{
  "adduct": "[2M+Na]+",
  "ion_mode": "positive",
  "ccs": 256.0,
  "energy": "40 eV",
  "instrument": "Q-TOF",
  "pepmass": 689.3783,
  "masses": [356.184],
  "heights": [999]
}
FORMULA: C19H27NO4
